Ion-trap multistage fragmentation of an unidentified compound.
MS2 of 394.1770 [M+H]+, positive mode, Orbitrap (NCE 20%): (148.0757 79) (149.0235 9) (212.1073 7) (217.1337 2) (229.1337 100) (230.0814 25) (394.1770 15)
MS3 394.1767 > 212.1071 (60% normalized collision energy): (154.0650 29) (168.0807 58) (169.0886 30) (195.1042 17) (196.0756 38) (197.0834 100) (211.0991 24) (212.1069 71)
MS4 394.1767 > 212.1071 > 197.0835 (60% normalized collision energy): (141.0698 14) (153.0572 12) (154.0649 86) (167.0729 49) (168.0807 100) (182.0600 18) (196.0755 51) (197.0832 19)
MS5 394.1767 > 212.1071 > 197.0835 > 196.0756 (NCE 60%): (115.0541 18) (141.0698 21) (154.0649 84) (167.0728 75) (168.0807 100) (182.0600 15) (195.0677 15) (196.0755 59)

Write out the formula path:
C22H24N3O4+ -(C8H10N2O3)-> C14H14NO+ -(CH3)-> C13H11NO+ -(H)-> C13H10NO+
FORMULA	C22H23N3O4
CLASS	N-acylpiperidines
SMILES	Cc1ccc2c(c1)C(=O)NC1(CCN(C(=O)c3ccc4c(c3)OCO4)CC1)N2C
